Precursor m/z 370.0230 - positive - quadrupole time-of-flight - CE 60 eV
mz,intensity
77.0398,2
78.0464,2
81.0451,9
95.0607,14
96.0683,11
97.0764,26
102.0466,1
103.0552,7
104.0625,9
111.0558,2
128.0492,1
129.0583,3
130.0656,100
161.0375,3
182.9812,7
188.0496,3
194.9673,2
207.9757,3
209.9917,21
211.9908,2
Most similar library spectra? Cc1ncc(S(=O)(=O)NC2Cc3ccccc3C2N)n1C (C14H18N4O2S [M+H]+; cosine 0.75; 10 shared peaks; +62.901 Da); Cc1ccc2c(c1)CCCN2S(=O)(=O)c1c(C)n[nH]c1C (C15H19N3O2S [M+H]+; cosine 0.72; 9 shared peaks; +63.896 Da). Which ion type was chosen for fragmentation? [M+H]+. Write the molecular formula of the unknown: C14H16BrN3O2S. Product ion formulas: 209.9917 C9H9BrN+, 130.0656 C9H8N+, 104.0625 C8H8+, 103.0552 C8H7+, 97.0764 C5H9N2+, 96.0683 C5H8N2+, 95.0607 C5H7N2+, 81.0451 C4H5N2+. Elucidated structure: Cc1cnn(C)c1S(=O)(=O)N1CCc2cccc(Br)c2C1.
